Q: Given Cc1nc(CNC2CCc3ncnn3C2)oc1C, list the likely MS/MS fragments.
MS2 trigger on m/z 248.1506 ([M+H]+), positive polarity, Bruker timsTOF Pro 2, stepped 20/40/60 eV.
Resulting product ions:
strong (>30%): 110.0606 [C6H8NO+]
medium (5-30%): 248.1515 [C12H18N5O+] 139.0986 [C6H11N4+] 122.0720 [C6H8N3+] 98.0606 [C5H8NO+] 69.0339
weak (<5%): 151.0992 [C7H11N4+] 96.0563 [C4H6N3+]
Collision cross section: 158.2
